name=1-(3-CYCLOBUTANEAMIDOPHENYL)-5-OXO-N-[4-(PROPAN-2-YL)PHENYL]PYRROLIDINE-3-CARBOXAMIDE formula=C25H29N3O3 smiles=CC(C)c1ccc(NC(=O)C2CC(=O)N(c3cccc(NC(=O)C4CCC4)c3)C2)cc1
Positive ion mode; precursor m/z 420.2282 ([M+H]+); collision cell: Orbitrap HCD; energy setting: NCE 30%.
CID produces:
```text
55.054, 3 "C4H7+";
121.076, 5 "C7H9N2+";
176.071, 3 "C10H10NO2+";
203.083, 5 "C11H11N2O2+";
203.119, 100 "C12H15N2O+";
218.119, 19 "C13H16NO2+";
285.125, 9 "C16H17N2O3+";
338.189, 4;
420.230, 3 "C25H30N3O3+"
```
